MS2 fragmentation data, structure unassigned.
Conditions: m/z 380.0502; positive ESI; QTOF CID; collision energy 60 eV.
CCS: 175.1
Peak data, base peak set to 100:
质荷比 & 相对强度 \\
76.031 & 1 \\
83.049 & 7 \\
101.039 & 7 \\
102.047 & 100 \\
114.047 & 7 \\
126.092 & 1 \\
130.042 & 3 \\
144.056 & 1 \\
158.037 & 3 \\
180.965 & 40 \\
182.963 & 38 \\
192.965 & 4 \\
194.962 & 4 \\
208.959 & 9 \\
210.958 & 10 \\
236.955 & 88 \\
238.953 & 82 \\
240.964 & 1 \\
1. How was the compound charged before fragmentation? [M+H]+
2. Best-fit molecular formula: C17H18BrNO4
3. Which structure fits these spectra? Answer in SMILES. Cc1c(C(=O)N2CCOCC23CCOC3)oc2c(Br)cccc12
